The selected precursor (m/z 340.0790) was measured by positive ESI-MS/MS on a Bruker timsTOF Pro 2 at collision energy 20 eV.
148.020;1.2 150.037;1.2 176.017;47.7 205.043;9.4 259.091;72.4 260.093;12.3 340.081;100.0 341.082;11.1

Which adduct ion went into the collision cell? [M+H]+. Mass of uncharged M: 339.0711. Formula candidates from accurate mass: C14H17N3O3S2 (+1.7 ppm), C11H13ClF3N5O2 (+2.2 ppm), C17H13F4NS (+3.7 ppm), C13H14ClN5O4 (-5.0 ppm), C7H17F3N5O3PS (-7.2 ppm); 92 CHNOPSFCl formulas within 10 ppm. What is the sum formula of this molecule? C14H17N3O3S2. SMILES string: Cc1ccc2snc(C(=O)N3CCCC(S(N)(=O)=O)C3)c2c1.
